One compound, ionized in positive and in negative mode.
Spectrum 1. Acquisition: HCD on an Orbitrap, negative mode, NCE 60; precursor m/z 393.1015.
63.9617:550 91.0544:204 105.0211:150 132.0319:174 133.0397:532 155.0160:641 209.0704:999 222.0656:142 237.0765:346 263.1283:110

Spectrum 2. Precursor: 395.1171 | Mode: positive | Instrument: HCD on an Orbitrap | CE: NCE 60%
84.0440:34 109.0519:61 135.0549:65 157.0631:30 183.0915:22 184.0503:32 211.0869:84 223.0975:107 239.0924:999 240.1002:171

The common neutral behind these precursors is 394.1088 from 393.1015 as [M-H]-, 394.1098 from 395.1171 as [M+H]+.
Formula: C20H18N4O3S
Fragments: from the [M-H]- precursor, 237.0765 C13H9N4O-; 133.0397 C7H5N2O-; 132.0319 C7H4N2O-; 91.0544 C7H7-; 63.9617 O2S-
Smiles: Cc1ccc(S(=O)(=O)c2c(Nc3ccccc3)[nH]n3c(=O)cc(C)nc23)cc1
